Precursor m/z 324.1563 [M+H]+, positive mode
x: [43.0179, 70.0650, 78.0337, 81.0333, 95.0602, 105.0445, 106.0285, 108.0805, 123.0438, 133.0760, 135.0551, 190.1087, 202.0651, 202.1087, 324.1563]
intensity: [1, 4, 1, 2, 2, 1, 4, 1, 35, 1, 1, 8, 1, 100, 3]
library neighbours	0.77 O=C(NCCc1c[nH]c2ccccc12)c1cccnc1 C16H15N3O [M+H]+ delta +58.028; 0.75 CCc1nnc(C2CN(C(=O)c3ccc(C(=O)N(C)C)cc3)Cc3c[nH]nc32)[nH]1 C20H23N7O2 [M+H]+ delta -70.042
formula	C16H17N7O
precursor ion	C16H18N7O+
diagnostic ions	70.0650 = pyrrolinium (proline/pyrrolidine immonium)
rdbe	12
groups	amide; pyridine; pyrrolidine
smiles	O=C(NCc1nnc2ccc(N3CCCC3)nn12)c1ccncc1
instrument	Orbitrap ID-X
collision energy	NCE 45
